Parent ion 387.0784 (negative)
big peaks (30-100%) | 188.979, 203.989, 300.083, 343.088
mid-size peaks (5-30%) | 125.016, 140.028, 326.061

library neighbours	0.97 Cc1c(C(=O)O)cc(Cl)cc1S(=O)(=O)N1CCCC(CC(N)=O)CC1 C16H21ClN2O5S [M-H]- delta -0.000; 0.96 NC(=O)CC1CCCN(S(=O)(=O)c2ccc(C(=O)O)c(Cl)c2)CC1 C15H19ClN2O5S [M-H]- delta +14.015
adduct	[M-H]-
neutral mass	388.0860
formula	C16H21ClN2O5S
smiles	Cc1c(Cl)cc(C(=O)O)cc1S(=O)(=O)N1CCCC(CC(N)=O)CC1
instrument	Bruker timsTOF Pro 2
collision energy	40 eV
ccs	182.7
